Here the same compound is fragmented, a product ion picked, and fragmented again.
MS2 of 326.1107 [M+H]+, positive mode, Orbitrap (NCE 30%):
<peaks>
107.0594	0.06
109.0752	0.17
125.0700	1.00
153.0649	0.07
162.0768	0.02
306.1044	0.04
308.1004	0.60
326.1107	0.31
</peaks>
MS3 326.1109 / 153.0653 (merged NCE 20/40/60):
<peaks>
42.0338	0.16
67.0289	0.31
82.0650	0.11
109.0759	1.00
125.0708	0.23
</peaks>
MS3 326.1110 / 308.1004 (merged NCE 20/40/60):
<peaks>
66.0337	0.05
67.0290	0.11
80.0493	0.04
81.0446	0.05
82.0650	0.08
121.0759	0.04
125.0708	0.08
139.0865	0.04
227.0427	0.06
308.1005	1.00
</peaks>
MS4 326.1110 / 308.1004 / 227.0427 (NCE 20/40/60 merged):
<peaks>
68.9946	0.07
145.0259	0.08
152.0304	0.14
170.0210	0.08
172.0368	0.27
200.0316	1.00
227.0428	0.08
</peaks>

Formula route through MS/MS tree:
C15H15F3N3O2+, minus H2O gives C15H13F3N3O+
Which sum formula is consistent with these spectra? C15H14F3N3O2
Connectivity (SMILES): COc1ccc(C(F)(F)F)cc1NC(=O)c1nc(C)cc(C)n1
